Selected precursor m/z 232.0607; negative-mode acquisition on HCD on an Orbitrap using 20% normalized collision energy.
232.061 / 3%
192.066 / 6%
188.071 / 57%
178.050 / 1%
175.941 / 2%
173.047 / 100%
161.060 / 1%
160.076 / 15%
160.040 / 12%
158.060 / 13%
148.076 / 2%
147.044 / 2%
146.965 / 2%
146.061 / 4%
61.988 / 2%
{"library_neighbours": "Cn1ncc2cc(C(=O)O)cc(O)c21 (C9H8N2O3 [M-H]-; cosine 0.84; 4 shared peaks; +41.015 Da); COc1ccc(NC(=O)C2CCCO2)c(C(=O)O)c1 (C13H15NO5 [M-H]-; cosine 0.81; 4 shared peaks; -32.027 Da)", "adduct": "[M-H]-", "neutral_mass": "233.0688", "candidate_formulas": "C6H12N5O3P (+0.9 ppm), C10H13F2NOS (-2.6 ppm), C12H11NO4 (-3.6 ppm); 6 CHNOPSFCl formulas within 5 ppm", "formula": "C12H11NO4", "precursor_ion": "C12H10NO4-", "smiles": "Cc1ccc2c(c1)C(=O)N(C(C)C(=O)O)C2=O"}
